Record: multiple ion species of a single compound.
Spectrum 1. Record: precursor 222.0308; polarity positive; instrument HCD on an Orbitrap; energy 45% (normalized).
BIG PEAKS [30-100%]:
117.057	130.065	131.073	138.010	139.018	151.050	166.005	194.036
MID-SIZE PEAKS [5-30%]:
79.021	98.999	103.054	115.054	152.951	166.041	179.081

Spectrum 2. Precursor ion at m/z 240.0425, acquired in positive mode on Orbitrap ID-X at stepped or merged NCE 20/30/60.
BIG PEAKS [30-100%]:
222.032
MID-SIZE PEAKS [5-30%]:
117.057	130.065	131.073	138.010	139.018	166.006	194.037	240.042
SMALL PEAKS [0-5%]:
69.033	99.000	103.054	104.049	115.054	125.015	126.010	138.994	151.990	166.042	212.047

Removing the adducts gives 239.0341 from 222.0308 as [M+H-H2O]+, 239.0352 from 240.0425 as [M+H]+.
{"formula": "C11H10ClNO3", "fragments": "from the [M+H-H2O]+ precursor, 194.036 C10H9ClNO+, 166.005 C8H5ClNO+, 138.010 C7H5ClN+, 131.073 C9H9N+, 130.065 C9H8N+", "smiles": "O=C(O)c1cc(N2CCCC2=O)ccc1Cl", "name": "2-CHLORO-5-(2-OXOPYRROLIDIN-1-YL)BENZOIC ACID"}
